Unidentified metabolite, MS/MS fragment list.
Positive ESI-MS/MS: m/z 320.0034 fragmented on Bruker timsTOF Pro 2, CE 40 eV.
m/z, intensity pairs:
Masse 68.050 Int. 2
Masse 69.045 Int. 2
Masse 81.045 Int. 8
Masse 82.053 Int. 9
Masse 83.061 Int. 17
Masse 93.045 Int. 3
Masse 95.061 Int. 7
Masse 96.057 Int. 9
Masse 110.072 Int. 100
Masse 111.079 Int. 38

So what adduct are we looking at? [M+H]+. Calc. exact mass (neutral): 318.9949. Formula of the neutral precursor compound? C11H11Cl2N3O2S. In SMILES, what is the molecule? CN(c1ccn(C)n1)S(=O)(=O)c1cccc(Cl)c1Cl. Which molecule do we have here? 2,3-dichloro-N-methyl-N-(1-methyl-1H-pyrazol-3-yl)benzene-1-sulfonamide.
